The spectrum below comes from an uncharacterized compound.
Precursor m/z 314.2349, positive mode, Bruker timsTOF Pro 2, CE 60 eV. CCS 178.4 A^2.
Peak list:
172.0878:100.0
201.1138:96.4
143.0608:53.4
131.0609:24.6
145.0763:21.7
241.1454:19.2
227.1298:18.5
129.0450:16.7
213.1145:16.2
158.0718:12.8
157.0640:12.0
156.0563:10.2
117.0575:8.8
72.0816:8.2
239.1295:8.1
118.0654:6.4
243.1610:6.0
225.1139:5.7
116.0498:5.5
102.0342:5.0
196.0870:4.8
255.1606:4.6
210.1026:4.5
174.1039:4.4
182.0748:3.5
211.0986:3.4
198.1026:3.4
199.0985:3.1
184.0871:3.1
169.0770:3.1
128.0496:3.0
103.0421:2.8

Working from [M+H]+: M = 314.2349 - 1.0073 = 313.2276 Da.
Neutral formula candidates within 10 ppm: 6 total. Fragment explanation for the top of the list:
C15H28FN5O -0.5 ppm, 5%
C17H32ClN3 -2.7 ppm, 5%
C18H27N5 +3.1 ppm, 94%
C17H31NO4 +7.4 ppm, 31%
Flag: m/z 143.0608 has no C17H31NO4-derived formula; C18H27N5 gives C9H7N2+.
Final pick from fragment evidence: C18H27N5, at +3.1 ppm, RDBE 8.
Subformula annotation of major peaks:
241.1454 C14H17N4+, loss of C4H11N
227.1298 C13H15N4+, loss of C5H13N
213.1145 C12H13N4+, loss of C6H15N
201.1138 C11H13N4+, loss of C7H15N
172.0878 C10H10N3+, loss of C8H18N2
158.0718 C9H8N3+, loss of C9H20N2
143.0608 C9H7N2+, loss of C9H21N3
131.0609 C8H7N2+, loss of C10H21N3
129.0450 C8H5N2+, loss of C10H23N3
The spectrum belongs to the C18H27N5 compound n1c(N2CCC(CN(C)CC)C2)nc(N(C)C)c2ccccc12.
